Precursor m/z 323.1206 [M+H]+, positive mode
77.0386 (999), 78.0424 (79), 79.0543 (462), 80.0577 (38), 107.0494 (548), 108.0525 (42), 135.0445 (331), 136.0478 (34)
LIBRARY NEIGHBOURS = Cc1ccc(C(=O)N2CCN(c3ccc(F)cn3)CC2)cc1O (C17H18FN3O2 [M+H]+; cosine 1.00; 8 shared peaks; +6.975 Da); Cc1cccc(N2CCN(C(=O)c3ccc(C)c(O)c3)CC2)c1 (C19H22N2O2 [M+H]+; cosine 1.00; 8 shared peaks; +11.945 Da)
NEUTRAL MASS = 322.1129
FORMULA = C16H16F2N2O3
DIAGNOSTIC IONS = 77.0386 = phenyl
SMILES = Cc1ccc(C(=O)NCc2cccc(OCC(F)F)n2)cc1O
INSTRUMENT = Bruker timsTOF Pro 2
COLLISION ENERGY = 60 eV
CCS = 173.4
